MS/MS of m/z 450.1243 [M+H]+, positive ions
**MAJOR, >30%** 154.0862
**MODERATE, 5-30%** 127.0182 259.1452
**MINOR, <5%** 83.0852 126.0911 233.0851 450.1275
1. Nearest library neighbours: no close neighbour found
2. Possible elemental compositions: C10H24Cl2F3N7O5 (+0.5 ppm), C21H24ClN3O4S (-1.3 ppm), C15H23ClF3N3O7 (-1.4 ppm), C22H16F5N3O2 (+1.7 ppm); 139 CHNOPSFCl formulas within 5 ppm
3. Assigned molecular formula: C21H24ClN3O4S
4. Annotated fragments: 154.0862 C8H12NO2+, 127.0182 C9H3O+
5. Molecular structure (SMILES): CCC1CC(C(=O)Nc2ccc(C)c(S(=O)(=O)Nc3ccc(Cl)cc3)c2)CC(=O)N1
6. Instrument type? Orbitrap ID-X
7. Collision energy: NCE 20%
